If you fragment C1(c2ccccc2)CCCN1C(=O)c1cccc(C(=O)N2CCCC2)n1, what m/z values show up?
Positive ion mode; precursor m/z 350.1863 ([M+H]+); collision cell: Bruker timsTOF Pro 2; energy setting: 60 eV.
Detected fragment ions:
91.055 <100>[C7H7+]  78.035 <36>[C5H4N+]  116.062 <29>[C9H8+]  129.070 <23>[C10H9+]  115.055 <23>[C9H7+]  106.029 <20>[C6H4NO+]  131.086 <19>[C10H11+]  196.077 <17>
CCS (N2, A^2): 183.2
